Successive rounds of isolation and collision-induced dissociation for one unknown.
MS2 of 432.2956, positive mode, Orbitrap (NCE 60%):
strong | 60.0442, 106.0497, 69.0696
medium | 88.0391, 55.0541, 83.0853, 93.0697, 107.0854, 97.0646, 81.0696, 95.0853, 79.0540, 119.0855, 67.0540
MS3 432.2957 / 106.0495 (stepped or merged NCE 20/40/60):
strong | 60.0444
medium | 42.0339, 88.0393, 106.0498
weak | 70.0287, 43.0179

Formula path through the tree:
C22H42NO7+, minus C19H34O4 gives C3H8NO3+
Question: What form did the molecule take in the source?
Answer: [M+H]+
Question: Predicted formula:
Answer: C22H41NO7
Question: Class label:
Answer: Organic acids and derivatives > Carboxylic acids and derivatives > Amino acids, peptides, and analogues
Question: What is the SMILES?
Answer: CCC(C)CCC(O)CC(=O)OC(CCCCC(C)C)CC(=O)NC(CO)C(=O)O
